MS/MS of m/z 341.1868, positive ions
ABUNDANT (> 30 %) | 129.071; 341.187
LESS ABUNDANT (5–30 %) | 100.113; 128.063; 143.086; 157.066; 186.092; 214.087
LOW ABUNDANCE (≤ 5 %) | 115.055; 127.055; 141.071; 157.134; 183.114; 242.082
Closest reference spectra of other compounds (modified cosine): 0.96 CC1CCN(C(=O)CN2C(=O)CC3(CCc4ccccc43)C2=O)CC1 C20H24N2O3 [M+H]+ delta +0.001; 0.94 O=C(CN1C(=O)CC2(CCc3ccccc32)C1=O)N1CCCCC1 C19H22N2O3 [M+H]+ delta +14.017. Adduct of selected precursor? [M+H]+. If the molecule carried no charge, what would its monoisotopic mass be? 340.1787. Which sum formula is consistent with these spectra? C20H24N2O3. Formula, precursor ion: C20H25N2O3+. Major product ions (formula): 214.087 C13H12NO2+, 186.092 C12H12NO+, 157.066 C11H9O+, 143.086 C11H11+, 129.071 C10H9+, 128.063 C10H8+, 127.055 C10H7+, 100.113 C6H14N+. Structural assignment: O=C(CN1C(=O)CC2(CCc3ccccc32)C1=O)N1CCCCCC1. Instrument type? Bruker timsTOF Pro 2. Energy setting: 20/40/60 eV combined. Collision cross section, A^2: 179.4.
